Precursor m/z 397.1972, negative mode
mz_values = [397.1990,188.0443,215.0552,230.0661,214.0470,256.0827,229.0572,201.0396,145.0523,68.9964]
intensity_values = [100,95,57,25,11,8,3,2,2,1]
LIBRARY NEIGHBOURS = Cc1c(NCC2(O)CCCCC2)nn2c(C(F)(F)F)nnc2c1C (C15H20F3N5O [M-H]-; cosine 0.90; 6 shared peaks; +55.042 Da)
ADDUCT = [M-H]-
NEUTRAL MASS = 398.2042
FORMULA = C18H25F3N6O
FRAGMENTS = 256.0827 C10H9F3N5-; 230.0661 C8H7F3N5-; 215.0552 C8H6F3N4-
SMILES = Cc1c(NC2CCN(CC3CCOC3)CC2)nn2c(C(F)(F)F)nnc2c1C
INSTRUMENT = Bruker timsTOF Pro 2
COLLISION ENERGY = 40 eV
CCS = 198.7
